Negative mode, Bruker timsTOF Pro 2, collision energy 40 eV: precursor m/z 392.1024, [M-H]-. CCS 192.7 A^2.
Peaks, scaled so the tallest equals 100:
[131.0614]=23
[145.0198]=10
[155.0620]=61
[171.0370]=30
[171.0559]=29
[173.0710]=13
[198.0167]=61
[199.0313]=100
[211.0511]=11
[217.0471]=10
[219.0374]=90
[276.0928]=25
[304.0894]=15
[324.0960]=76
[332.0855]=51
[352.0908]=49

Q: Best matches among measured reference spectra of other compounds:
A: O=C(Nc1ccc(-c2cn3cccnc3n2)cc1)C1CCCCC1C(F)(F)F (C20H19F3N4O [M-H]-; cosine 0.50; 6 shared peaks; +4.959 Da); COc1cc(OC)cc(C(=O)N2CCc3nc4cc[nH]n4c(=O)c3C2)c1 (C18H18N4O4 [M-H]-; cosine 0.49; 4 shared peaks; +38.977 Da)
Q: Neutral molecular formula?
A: C19H15F4N3O2
Q: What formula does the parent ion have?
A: C19H14F4N3O2-
Q: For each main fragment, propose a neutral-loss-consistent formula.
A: 352.0908 C19H12F2N3O2-, 332.0855 C19H11FN3O2-, 198.0167 C9H3F3NO-, 171.0559 C10H7N2O-, 155.0620 C10H7N2-
Q: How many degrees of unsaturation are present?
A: 12
Q: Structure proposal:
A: Cc1ccc(-n2[nH]c(C(=O)NC(c3ccc(F)cc3)C(F)(F)F)cc2=O)cc1
